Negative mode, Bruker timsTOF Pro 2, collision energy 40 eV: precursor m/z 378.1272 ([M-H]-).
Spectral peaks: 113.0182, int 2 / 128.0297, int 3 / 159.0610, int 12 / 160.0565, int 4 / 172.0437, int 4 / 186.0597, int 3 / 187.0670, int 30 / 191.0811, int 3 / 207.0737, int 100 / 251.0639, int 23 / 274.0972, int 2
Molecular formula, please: C18H19F2N3O4. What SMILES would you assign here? Cc1nn(-c2ccc(F)cc2F)c(C)c1C(=O)N1CCOC(CC(=O)O)C1. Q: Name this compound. 2-{4-[1-(2,4-difluorophenyl)-3,5-dimethyl-1H-pyrazole-4-carbonyl]morpholin-2-yl}acetic acid.
